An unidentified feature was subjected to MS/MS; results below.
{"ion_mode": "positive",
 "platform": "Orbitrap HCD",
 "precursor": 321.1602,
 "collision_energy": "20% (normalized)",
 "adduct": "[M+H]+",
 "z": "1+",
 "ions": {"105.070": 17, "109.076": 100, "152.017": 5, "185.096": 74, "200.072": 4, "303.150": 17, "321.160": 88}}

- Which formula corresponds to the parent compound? C20H20N2O2
- Canonical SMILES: n1ccccc1CNC(=O)C(C)c1ccc2cc(OC)ccc2c1
